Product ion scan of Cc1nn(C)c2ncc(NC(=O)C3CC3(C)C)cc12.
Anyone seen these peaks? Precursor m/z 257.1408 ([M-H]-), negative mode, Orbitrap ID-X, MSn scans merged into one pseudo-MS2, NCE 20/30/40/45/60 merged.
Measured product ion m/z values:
dominant, 30-100%: 105.0332, 146.0597 [C7H6N4-], 161.0830 [C8H9N4-], 257.1404 [C14H17N4O-]. intermediate, 5-30%: 120.0566, 145.0519 [C7H5N4-]. minor, 0-5%: 95.0498 [C6H7O-], 118.0411.
